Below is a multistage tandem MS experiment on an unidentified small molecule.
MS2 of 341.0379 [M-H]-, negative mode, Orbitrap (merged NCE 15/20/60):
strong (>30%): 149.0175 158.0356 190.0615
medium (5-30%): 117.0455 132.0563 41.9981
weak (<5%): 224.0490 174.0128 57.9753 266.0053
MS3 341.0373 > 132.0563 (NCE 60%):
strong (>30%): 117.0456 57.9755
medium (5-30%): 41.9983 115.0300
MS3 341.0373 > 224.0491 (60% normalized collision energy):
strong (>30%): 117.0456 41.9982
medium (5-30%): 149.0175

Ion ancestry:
C12H13N4O4S2- -(C3H3NO2S)-> C9H10N3O2S-
FORMULA: C12H14N4O4S2
SMILES: COC(=O)N=C(S)Nc1ccccc1NC(S)=NC(=O)OC
